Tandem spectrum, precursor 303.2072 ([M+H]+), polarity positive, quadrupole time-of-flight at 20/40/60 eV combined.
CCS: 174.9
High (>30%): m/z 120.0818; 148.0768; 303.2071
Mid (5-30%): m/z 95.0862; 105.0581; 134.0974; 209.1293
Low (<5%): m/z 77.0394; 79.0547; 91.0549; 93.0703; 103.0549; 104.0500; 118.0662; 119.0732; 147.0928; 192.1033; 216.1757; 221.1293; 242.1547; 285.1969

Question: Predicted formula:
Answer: C18H26N2O2
Question: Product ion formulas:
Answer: 209.1293 C11H17N2O2+; 148.0768 C9H10NO+; 134.0974 C9H12N+; 120.0818 C8H10N+; 105.0581 C7H7N+; 95.0862 C7H11+; 91.0549 C7H7+; 77.0394 C6H5+
Question: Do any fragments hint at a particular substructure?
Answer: 77.0394 = phenyl
Question: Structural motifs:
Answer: amide, aniline nitrogen, benzene ring, morpholine
Question: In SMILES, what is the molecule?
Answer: N1(C(=O)c2cccc(N(C)C)c2)CCOC2(CCCCC2)C1
